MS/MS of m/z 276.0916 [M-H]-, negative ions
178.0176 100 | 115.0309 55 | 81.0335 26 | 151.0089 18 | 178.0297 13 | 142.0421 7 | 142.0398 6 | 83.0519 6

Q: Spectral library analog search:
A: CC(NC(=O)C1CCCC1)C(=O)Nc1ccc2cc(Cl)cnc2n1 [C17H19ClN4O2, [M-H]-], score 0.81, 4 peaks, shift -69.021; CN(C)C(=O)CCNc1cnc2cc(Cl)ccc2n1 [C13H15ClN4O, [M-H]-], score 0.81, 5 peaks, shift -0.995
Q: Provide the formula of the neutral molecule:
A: C14H16ClN3O
Q: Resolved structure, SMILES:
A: OC1CCCC1CNc1ccc2cc(Cl)cnc2n1
Q: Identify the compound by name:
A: (1R,2S)-2-{[(6-chloro-1,8-naphthyridin-2-yl)amino]methyl}cyclopentan-1-ol
Q: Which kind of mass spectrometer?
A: Bruker timsTOF Pro 2
Q: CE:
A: 60 eV
Q: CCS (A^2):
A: 166.2
